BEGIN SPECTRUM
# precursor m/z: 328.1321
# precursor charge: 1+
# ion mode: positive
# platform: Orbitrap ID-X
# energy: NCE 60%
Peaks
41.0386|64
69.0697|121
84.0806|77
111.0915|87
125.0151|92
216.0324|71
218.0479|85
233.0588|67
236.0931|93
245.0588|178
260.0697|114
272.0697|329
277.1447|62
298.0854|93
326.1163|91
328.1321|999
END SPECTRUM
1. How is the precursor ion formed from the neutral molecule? [M+H]+
2. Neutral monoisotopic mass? 327.1251
3. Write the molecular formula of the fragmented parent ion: C17H19ClN5+
4. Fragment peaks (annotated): 272.0697 C13H11ClN5+, 245.0588 C12H10ClN4+, 69.0697 C5H9+
5. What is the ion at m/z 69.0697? C5H9+
6. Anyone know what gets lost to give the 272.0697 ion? C4H8
7. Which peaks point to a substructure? 125.0151 = chlorobenzyl, 84.0806 = tetrahydropyridinium (piperidine type)
8. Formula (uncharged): C17H18ClN5
9. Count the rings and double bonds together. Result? 11
10. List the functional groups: aniline nitrogen, benzene ring, piperidine, pyrazole, pyrimidine, aryl chloride
11. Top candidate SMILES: Cc1cc(Cl)ccc1-n1ncc2c(N3CCCCC3)ncnc21
